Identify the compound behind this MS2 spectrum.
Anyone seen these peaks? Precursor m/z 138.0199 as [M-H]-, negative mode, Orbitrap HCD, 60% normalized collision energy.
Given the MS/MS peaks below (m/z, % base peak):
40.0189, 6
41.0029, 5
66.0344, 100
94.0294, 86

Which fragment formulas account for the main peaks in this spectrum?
94.0294 C5H4NO-; 66.0344 C4H4N-
Ion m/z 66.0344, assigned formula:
C4H4N-
Which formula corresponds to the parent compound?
C6H5NO3
RDB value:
5
Class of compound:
Organoheterocyclic compounds > Pyridines and derivatives > Pyridinecarboxylic acids and derivatives
Annotated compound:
3-HYDROXYPICOLINIC ACID
Identify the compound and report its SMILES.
n1cccc(O)c1C(=O)O
